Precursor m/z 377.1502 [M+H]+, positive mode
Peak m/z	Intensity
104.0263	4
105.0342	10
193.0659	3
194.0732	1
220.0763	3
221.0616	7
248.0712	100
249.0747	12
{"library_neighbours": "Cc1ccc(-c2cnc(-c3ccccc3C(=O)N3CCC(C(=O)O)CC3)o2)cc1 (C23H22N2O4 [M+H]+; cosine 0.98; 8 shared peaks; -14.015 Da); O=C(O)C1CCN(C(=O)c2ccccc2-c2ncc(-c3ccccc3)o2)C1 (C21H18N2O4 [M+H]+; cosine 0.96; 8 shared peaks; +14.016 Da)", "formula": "C22H20N2O4", "smiles": "c1(C(=O)N2CCC(C(=O)O)CC2)ccccc1-c1ncc(-c2ccccc2)o1", "name": "1-[2-(5-phenyl-1,3-oxazol-2-yl)benzoyl]piperidine-4-carboxylic acid", "instrument": "Bruker timsTOF Pro 2", "collision_energy": "40 eV", "ccs": "191.3"}
